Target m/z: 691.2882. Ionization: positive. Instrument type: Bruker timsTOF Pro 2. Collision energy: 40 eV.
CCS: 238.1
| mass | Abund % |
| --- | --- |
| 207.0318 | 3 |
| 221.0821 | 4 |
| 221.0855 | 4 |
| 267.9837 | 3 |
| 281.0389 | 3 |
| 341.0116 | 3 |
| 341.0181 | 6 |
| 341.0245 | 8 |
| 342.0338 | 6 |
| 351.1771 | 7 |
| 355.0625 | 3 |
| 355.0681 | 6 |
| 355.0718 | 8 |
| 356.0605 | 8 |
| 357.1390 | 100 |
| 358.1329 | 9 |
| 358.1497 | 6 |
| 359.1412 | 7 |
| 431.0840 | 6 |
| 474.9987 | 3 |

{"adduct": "[2M+Na]+", "formula": "C15H21F3N2O3", "groups": "amide, imide, trifluoromethyl", "name": "N-(2,5-dioxopyrrolidin-3-yl)-N-ethyl-2-[4-(trifluoromethyl)cyclohexyl]acetamide", "smiles": "C(C)N(C(=O)CC1CCC(C(F)(F)F)CC1)C1CC(=O)NC1=O"}
